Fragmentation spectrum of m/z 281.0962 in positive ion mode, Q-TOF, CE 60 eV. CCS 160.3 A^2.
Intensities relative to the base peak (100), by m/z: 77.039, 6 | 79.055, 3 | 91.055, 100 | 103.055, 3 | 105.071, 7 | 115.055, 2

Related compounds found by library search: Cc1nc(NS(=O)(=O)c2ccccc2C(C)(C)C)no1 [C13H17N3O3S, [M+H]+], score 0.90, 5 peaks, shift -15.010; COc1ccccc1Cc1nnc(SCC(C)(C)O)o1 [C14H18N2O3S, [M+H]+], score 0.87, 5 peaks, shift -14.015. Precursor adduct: [M+H]+. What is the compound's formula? C13H16N2O3S. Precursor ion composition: C13H17N2O3S+. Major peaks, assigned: 77.039 C6H5+. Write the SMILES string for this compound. CC(C)(C)c1ccccc1S(=O)(=O)Nc1ccon1.
